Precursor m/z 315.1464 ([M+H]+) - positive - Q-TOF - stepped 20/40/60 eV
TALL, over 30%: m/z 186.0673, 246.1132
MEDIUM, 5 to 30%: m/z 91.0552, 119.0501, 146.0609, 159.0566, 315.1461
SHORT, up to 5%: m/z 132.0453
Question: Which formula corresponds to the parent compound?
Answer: C16H18N4O3
Question: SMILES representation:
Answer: O=C(O)C1CCCN(C(=O)c2ccccc2Cn2cncn2)C1
